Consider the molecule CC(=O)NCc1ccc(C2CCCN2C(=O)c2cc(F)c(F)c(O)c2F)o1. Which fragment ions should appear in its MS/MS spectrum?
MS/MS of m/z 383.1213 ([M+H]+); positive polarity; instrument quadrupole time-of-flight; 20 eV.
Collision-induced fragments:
105.0706   0.02, 121.0657   0.03, 133.0659   0.55, 150.0924   0.02, 175.0011   0.32 C7H2F3O2+, 192.0274   0.19 C7H5F3NO2+, 244.0590   1.00 C11H9F3NO2+, 282.0744   0.02 C14H11F3NO2+, 312.0850   0.25 C15H13F3NO3+, 324.0851   1.00 C16H13F3NO3+, 341.1118   0.23 C16H16F3N2O3+, 383.1223   0.05 C18H18F3N2O4+
CCS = 178.7
